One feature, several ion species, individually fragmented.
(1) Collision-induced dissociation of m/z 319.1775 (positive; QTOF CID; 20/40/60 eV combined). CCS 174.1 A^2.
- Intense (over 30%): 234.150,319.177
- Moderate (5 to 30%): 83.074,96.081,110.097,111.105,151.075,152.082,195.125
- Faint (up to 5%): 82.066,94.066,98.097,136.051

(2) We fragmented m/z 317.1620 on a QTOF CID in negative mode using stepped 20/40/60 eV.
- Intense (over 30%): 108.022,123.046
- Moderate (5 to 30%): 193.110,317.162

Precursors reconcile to 318.1702 from 319.1775 as [M+H]+, 318.1693 from 317.1620 as [M-H]-.
1. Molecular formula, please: C16H22N4O3
2. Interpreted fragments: from the [M-H]- precursor, 193.110 C9H13N4O-; 123.046 C7H7O2-; 108.022 C4H2N3O-
3. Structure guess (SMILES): COc1ccc(OCCN2CCCCC2c2nc(=O)[nH][nH]2)cc1
4. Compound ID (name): 5-{1-[2-(4-methoxyphenoxy)ethyl]piperidin-2-yl}-2,3-dihydro-1H-1,2,4-triazol-3-one
